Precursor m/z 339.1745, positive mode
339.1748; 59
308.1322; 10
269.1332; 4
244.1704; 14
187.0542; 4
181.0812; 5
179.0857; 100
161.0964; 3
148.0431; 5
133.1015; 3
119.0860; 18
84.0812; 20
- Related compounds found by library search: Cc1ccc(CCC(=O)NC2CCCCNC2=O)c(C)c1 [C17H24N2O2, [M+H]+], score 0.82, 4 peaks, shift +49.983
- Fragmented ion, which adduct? [M+H]+
- Candidate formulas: C17H26N2O3S (+2.4 ppm), C12H27ClN6OS (+4.9 ppm), C17H29ClF2S (+7.6 ppm); 43 CHNOPSFCl formulas within 10 ppm
- Molecular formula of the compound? C17H26N2O3S
- What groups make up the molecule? amide; sulfonamide; benzene ring; piperidine
- Compound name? 1-[3-(2,4-dimethylphenyl)propanoyl]-N-methylpiperidine-3-sulfonamide
- Inferred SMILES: CNS(=O)(=O)C1CCCN(C(=O)CCc2ccc(C)cc2C)C1
- MS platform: Bruker timsTOF Pro 2
- Energy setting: 20 eV
- CCS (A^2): 177.1
